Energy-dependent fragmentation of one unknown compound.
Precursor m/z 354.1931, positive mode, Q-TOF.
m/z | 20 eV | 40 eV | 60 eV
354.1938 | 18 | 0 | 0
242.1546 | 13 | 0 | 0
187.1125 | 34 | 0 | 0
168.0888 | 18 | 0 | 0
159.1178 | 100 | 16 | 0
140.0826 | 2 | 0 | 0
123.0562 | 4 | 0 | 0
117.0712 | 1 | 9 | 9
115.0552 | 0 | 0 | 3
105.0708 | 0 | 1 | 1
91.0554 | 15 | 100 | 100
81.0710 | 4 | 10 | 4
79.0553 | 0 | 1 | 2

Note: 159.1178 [C12H15+] is the top peak at low CE, replaced by 91.0554 [C7H7+] once the energy is high.
{"adduct": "[M+H]+", "fragments": "242.1546 C16H20NO+; 187.1125 C13H15O+; 168.0888 C6H10N5O+; 159.1178 C12H15+; 91.0554 C7H7+", "formula": "C19H23N5O2", "smiles": "C1(C(=O)N2CC(n3cc(C(N)=O)nn3)C2)CCC(c2ccccc2)CC1"}
